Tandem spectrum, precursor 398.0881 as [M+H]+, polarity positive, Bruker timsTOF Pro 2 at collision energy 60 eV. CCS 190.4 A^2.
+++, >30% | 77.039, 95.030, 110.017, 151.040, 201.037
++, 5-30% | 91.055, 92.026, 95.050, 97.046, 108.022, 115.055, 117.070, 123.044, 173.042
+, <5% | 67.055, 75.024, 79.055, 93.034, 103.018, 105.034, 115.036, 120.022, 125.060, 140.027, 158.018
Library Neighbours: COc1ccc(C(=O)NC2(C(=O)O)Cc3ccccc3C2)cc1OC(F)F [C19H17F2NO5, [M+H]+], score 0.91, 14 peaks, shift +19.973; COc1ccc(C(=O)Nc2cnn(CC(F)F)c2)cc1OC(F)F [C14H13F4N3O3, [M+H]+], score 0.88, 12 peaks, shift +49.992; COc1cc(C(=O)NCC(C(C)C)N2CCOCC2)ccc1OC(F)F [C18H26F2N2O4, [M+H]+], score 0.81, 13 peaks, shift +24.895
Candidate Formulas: C15H17Cl2N7O2 (-3.2 ppm), C18H17F2NO5S (+3.2 ppm), C9H16F4N5O6P (+8.5 ppm), C9H19Cl2F2N7O4 (-8.9 ppm); 187 CHNOPSFCl formulas within 10 ppm
Formula: C18H17F2NO5S
Fragments: 151.040 C8H7O3+; 123.044 C7H7O2+; 115.055 C9H7+
Rdbe: 10
Name: 3-(difluoromethoxy)-N-(2,2-dioxo-3,4-dihydro-1H-2lambda6-benzothiopyran-4-yl)-4-methoxybenzamide
Smiles: c1cc(C(=O)NC2CS(=O)(=O)Cc3ccccc32)cc(OC(F)F)c1OC
